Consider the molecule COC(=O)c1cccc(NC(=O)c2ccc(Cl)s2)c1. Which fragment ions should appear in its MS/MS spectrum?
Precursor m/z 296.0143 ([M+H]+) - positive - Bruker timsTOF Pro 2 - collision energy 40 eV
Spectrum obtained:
strong at m/z 144.952.
medium at m/z 201.025,203.014.
weak at m/z 116.956,263.989,72.984,173.030,217.983,204.020,234.985,94.029.
